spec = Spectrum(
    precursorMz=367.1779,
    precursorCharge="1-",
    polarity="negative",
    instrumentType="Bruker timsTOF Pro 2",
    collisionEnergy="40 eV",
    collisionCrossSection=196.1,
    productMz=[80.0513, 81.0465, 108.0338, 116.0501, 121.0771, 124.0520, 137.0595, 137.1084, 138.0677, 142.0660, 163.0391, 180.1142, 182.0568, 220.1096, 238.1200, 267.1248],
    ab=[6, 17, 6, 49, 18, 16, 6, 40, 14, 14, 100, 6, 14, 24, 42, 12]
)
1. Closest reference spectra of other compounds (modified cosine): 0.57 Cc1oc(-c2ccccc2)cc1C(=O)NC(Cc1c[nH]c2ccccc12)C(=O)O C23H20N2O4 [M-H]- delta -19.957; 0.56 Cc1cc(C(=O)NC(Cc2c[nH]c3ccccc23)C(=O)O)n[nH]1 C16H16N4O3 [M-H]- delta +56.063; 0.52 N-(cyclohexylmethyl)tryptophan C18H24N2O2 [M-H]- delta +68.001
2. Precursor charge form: [M-H]-
3. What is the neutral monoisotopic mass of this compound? 368.1848
4. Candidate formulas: C20H24N4O3 (+0.9 ppm), C16H29FO8 (+1.4 ppm), C15H24F4N4O2 (+4.4 ppm), C10H25ClF4N8 (+6.8 ppm), C17H25F5N2O (-9.6 ppm); 58 CHNOPSFCl formulas within 10 ppm
5. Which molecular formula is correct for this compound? C20H24N4O3
6. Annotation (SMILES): Cc1cc(C(=O)NC(Cc2c[nH]c3ccccc23)C(=O)O)nn1C(C)(C)C
